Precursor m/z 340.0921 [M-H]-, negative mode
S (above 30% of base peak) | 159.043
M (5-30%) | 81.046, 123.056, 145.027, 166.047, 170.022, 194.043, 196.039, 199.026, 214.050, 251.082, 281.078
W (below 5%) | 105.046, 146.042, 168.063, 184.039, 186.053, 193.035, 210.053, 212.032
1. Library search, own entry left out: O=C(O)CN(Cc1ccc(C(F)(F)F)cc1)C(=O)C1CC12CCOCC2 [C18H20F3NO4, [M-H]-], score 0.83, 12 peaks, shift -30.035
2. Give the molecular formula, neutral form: C15H14F3N3O3
3. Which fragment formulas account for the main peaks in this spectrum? 199.026 C9H4F3NO-; 194.043 C10H6F2NO-; 170.022 C8H3F3N-; 166.047 C9H6F2N-; 159.043 C8H6F3-; 145.027 C7H4F3-; 123.056 C6H7N2O-; 81.046 C4H5N2-
4. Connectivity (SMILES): Cn1nccc1C(=O)N(CC(=O)O)Cc1ccc(C(F)(F)F)cc1
5. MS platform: Bruker timsTOF Pro 2
6. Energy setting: 40 eV
7. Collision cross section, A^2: 176.7
